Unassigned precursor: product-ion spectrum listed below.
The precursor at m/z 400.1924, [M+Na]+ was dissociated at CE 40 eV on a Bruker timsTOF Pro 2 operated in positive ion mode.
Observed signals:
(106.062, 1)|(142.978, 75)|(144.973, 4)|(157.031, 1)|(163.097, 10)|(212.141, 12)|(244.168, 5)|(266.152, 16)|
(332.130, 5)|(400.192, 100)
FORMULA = C21H31NO3S
GROUPS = amide; benzene ring; piperidine
SMILES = O=C(CCS(=O)(=O)C1CCCC1)N1CCC(CCc2ccccc2)CC1
